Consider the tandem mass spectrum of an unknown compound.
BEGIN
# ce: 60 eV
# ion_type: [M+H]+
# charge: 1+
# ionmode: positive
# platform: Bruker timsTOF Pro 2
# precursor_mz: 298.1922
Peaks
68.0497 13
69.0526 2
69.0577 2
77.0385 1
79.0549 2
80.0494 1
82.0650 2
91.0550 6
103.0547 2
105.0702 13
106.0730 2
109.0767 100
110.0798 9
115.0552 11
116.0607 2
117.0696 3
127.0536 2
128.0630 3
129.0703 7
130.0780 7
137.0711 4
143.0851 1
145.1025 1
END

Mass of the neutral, [M+H]+ basis: 298.1922 - 1.0073 = 297.1849 Da
10 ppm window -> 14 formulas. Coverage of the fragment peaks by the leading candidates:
C15H24FN3O2 -1.1 ppm, 83%
C18H23N3O +2.7 ppm, 93%
C16H28NO2P -2.8 ppm, 29%
C11H20FN9 +7.9 ppm, 92%
C15H27N3OS -8.6 ppm, 81%
In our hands C18H23N3O and C11H20FN9 covered the product ions equally; we went with C18H23N3O (+2.7 ppm, RDBE 9).
Breaking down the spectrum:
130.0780 C10H10+, loss of C8H14N3O
115.0552 C9H7+, loss of C9H17N3O
109.0767 C6H9N2+, loss of C12H15NO
105.0702 C8H9+, loss of C10H15N3O
68.0497 C4H6N+, loss of C14H18N2O
Structural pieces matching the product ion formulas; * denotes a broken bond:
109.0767 *Cc1c(C)n[nH]c1C
105.0702 *C(*)c1ccccc1C
68.0497 *C1CCN(*)C1
Conclusion: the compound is Cc1ccccc1C1CCN(C(=O)Cc2c(C)n[nH]c2C)C1, formula C18H23N3O.
